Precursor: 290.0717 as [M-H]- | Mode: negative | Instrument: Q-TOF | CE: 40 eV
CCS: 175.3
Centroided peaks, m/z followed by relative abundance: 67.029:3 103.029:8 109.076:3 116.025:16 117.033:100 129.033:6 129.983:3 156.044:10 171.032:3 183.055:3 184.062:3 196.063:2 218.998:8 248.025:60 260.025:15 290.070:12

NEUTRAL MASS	291.0790
PRECURSOR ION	C12H12N5O2S-
FRAGMENTS	260.025 C10H6N5O2S-, 248.025 C9H6N5O2S-, 218.998 C8H3N4O2S-, 116.025 C6H2N3-, 103.029 C6H3N2-
NEUTRAL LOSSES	C3H6 (propene) to 248.025
FORMULA	C12H13N5O2S
RDBE	9
GROUPS	aniline nitrogen, nitrile, sulfonamide, pyridine, pyrazole
SMILES	CC(C)n1cc(S(=O)(=O)Nc2ccnc(C#N)c2)cn1
